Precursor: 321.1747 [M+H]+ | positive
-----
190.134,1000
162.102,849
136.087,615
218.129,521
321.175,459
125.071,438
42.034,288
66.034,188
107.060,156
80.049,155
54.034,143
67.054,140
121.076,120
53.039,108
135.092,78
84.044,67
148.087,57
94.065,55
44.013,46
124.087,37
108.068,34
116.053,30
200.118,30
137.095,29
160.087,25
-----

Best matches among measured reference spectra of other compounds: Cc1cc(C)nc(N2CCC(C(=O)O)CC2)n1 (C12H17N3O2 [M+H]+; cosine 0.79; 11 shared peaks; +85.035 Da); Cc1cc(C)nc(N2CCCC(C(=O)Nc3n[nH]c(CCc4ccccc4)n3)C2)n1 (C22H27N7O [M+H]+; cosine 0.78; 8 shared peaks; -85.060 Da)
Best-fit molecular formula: C16H24N4OS
SMILES: Cc1cc(N2CCCC(C(=O)N3CCSCC3)C2)nc(C)n1
MS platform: Orbitrap ID-X, MSn scans merged into one pseudo-MS2
Which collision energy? merged NCE 20/40/60
